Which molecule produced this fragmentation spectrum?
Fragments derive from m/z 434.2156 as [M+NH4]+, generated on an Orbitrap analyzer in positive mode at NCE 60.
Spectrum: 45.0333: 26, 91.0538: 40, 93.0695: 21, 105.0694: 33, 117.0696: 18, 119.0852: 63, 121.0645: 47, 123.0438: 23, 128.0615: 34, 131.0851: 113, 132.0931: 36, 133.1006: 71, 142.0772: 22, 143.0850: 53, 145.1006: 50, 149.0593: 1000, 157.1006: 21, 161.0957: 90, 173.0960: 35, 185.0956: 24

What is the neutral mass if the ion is [M+NH4]+? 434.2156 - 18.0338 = 416.1818 Da.
Q: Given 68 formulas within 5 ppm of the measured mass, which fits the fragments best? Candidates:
C24H29FO3S -0.9 ppm, 100%
C27H28O2S +1.9 ppm, 100%
C19H24N6O5 +2.3 ppm, 100%
C23H28O7 -4.2 ppm, 100%
Coverage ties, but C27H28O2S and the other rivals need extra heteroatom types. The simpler C23H28O7 is right (-4.2 ppm; RDBE 10).
Annotated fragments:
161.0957 C11H13O+, loss of C12H19NO6
149.0593 C9H9O2+, loss of C14H23NO5
145.1006 C11H13+, loss of C12H19NO7
143.0850 C11H11+, loss of C12H21NO7
133.1006 C10H13+, loss of C13H19NO7
131.0851 C10H11+, loss of C13H21NO7
119.0852 C9H11+, loss of C14H21NO7
Substructure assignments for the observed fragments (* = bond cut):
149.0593 *Cc1ccc2c(c1)OCCO2
119.0852 *Cc1cc(*)ccc1CC
It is Licogliflozin, C23H28O7; SMILES string CCc1ccc(C2OC(CO)C(O)C(O)C2O)cc1Cc1ccc2c(c1)OCCO2.
Mirror-image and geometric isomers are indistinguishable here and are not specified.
